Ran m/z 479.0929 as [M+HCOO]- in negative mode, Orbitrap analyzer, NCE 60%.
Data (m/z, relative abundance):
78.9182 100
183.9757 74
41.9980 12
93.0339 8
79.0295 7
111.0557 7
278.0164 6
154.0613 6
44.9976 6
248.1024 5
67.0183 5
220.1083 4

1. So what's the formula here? C19H23BrN4O3
2. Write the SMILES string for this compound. COc1nn(C)cc1C(=O)N1CCC(C(=O)Nc2ccc(Br)c(C)c2)CC1
